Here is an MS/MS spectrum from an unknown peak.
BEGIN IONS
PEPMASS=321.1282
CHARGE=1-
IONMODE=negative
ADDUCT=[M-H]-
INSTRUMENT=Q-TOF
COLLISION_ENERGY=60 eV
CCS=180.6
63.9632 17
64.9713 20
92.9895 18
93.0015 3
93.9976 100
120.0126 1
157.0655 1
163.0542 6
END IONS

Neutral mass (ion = [M-H]-): 321.1282 + 1.0073 = 322.1355 Da.
Q: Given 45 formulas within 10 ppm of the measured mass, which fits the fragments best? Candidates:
C16H22N2O3S +1.1 ppm, 100%
C13H23FN2O4S -2.4 ppm, 100%
C10H23N6O2PS +4.3 ppm, 100%
C11H22F4N2O2S +5.2 ppm, 99%
C9H19FN8O2S +5.9 ppm, 100%
Fragment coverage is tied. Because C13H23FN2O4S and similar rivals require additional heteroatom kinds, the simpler C16H22N2O3S is chosen (+1.1 ppm; RDBE 7).
Sub-formulas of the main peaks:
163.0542 C5H11N2O2S-, loss of C11H10O
93.9976 CH4NO2S-, loss of C15H17NO
93.0015 C2H5O2S-, loss of C14H16N2O
92.9895 CH3NO2S-, loss of C15H18NO
64.9713 HO2S-, loss of C16H20N2O
63.9632 O2S-, loss of C16H21N2O
Structural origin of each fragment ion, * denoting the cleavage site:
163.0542 *N1CCC(S(=O)(=O)NC)C1
93.9976 *S(=O)(=O)NC
92.9895 *S(=O)(=O)NC
The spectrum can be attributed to 1-[2-(2,3-dihydro-1H-inden-5-yl)acetyl]-N-methylpyrrolidine-3-sulfonamide, C16H22N2O3S, CNS(=O)(=O)C1CCN(C(=O)Cc2ccc3c(c2)CCC3)C1.
Stereochemistry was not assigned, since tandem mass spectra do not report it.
